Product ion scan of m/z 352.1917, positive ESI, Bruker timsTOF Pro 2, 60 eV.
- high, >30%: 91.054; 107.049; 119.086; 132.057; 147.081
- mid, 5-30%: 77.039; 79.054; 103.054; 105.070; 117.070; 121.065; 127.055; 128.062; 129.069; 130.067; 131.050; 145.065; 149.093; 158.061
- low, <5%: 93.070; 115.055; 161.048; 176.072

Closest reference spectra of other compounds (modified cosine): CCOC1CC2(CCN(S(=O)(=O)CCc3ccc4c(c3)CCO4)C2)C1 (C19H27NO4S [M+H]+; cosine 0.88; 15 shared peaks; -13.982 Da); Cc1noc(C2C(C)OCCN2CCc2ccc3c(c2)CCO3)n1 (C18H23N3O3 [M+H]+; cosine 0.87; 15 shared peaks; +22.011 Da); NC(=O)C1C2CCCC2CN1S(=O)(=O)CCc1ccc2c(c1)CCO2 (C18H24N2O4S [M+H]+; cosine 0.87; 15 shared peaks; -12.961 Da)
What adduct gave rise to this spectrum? [M+H]+
Candidate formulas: C22H25NO3 (+2.8 ppm), C16H27F2NO5 (-3.7 ppm), C20H24F3NO (+9.8 ppm); 37 CHNOPSFCl formulas within 10 ppm
What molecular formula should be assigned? C22H25NO3
What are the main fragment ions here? 147.081 C10H11O+; 132.057 C9H8O+; 121.065 C8H9O+; 119.086 C9H11+; 107.049 C7H7O+; 105.070 C8H9+; 91.054 C7H7+; 77.039 C6H5+
Functional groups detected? amide, phenol, benzene ring
Output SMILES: CCOc1ccc2c(c1)CN(C(=O)C1CCCc3c(O)cccc31)CC2
Annotated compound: 5-(7-ethoxy-1,2,3,4-tetrahydroisoquinoline-2-carbonyl)-5,6,7,8-tetrahydronaphthalen-1-ol
